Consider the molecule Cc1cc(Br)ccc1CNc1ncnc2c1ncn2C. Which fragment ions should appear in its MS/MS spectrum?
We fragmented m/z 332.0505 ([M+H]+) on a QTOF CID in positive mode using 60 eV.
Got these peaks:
77.0392 9
78.0467 39
103.0547 41
104.0625 100
106.0402 3
133.0510 8
150.0770 2
182.9806 83
